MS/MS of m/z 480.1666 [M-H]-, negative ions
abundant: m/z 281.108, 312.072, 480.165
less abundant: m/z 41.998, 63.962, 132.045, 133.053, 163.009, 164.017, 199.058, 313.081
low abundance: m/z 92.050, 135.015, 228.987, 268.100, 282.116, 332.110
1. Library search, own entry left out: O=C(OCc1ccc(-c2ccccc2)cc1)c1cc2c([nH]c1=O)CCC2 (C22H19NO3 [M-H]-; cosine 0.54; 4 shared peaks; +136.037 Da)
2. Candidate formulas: C15H32FN3O11S (-0.6 ppm), C27H31NO3S2 (-1.4 ppm), C27H23N5O4 (-2.3 ppm), C20H28N5O7P (+2.6 ppm), C25H22F3N5O2 (+2.7 ppm); 140 CHNOPSFCl formulas within 5 ppm
3. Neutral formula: C27H31NO3S2
4. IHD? 13
5. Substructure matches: amide, sulfonamide, thioether, benzene ring
6. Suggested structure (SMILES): CCCCCCS(=O)(=O)NC(=O)c1ccc(CSCc2ccc(-c3ccccc3)cc2)cc1
7. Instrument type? Orbitrap ID-X, MSn scans merged into one pseudo-MS2
8. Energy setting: merged NCE 20/40/45/60
